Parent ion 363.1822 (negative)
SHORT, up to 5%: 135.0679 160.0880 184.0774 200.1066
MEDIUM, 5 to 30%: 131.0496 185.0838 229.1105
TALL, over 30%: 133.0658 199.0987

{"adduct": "[M-H]-", "candidate_formulas": "C21H24N4O2 (-1.2 ppm), C17H20N10 (+6.1 ppm), C9H21F5N10 (+6.6 ppm); 48 CHNOPSFCl formulas within 10 ppm", "formula": "C21H24N4O2", "fragments": "229.1105 C12H13N4O-, 199.0987 C11H11N4-, 185.0838 C10H9N4-, 160.0880 C9H10N3-, 133.0658 C9H9O-, 131.0496 C9H7O-", "smiles": "Cc1cc(C)n2nc(C)c(C(=O)NCCOc3ccc4c(c3)CCC4)c2n1", "instrument": "Bruker timsTOF Pro 2", "collision_energy": "40 eV", "ccs": "184.8"}
